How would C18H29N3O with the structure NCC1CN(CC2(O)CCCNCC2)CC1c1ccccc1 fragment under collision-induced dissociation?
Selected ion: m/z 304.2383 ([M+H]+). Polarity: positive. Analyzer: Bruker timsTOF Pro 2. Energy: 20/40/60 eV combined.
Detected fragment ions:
m/z  int
304.2375  100
128.1077  85
110.0977  28
112.1125  22
100.0752  14
82.0657  11
81.0716  8
98.0973  6
